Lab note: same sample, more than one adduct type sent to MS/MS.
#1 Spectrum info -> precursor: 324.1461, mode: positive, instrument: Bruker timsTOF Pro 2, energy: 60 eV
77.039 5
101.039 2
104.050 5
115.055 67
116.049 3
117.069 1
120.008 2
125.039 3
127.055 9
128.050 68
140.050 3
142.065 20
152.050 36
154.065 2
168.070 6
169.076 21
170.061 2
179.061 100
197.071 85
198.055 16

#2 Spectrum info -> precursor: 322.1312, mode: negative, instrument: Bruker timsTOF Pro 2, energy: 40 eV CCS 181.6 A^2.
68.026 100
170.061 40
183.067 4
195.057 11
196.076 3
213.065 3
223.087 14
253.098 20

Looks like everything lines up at 323.1388 from 324.1461 as [M+H]+; 323.1385 from 322.1312 as [M-H]- neutral.
Elemental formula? C17H17N5O2
Write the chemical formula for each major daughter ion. from the [M-H]- precursor, 253.098 C15H13N2O2-, 223.087 C14H11N2O-, 195.057 C12H7N2O-, 170.061 C11H8NO-, 68.026 C2H2N3-
Assigned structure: CC(Cn1cncn1)NC(=O)c1ccc(-c2ccccc2)[nH]c1=O
